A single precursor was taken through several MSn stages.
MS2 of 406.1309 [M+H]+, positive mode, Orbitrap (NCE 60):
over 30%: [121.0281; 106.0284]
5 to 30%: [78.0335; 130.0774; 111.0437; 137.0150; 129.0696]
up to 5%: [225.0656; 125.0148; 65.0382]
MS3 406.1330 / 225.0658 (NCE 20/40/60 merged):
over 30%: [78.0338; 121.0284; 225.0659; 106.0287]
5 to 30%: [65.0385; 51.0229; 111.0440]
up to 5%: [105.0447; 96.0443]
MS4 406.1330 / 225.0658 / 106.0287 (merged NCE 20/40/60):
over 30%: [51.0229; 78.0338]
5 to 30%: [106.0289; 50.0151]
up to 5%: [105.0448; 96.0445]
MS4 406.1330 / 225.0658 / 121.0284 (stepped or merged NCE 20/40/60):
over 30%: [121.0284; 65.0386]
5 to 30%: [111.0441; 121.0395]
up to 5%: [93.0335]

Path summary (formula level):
C23H21ClN3O2+, minus C10H12ClN gives C13H9N2O2+, minus C7H5NO gives C6H4NO+
{"formula": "C23H20ClN3O2", "smiles": "O=C(NCC1(c2ccc(Cl)cc2)CC1)c1ccc(NC(=O)c2ccncc2)cc1"}
